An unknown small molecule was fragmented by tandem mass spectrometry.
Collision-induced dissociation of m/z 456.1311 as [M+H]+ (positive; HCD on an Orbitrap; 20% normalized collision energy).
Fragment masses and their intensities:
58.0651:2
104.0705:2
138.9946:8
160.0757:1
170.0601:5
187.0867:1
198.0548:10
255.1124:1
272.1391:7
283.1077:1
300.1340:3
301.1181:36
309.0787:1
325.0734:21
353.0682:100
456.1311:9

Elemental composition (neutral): C23H22ClN3O5
What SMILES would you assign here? CCC(NC(=O)C(Cc1cc(=O)[nH]c2ccccc12)NC(=O)c1ccc(Cl)cc1)C(=O)O
